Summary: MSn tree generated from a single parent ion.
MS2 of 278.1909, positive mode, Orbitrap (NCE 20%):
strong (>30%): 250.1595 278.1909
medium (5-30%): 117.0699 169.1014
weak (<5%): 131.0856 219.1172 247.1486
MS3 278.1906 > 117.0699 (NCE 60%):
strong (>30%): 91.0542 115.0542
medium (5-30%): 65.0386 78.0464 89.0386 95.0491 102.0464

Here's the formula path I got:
C20H24N+ -(C11H15N)-> C9H9+
Q: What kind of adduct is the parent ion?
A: [M+H]+
Q: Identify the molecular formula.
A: C20H23N
Q: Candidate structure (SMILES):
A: c1cccc2c1C1(CCCNC)CCC2c2ccccc21
Q: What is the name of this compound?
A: maprotiline
